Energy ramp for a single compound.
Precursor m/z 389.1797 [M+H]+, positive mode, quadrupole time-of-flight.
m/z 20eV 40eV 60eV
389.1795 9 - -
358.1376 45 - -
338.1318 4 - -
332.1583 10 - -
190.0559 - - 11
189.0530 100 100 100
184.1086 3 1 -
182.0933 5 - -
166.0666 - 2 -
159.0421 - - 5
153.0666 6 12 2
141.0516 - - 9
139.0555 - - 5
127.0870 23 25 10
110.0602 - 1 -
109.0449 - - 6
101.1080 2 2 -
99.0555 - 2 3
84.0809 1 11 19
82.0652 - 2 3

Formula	C17H23F3N4O3
Smiles	CNC(=O)NC1CCN(C(=O)NCc2ccc(OC)cc2C(F)(F)F)CC1
